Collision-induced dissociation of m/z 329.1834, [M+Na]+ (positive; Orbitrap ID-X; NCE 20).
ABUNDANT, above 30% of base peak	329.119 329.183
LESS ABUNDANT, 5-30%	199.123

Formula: C17H26N2O3
Smiles: COCCNC(=O)NCC1(c2ccc(OC)cc2)CCCC1
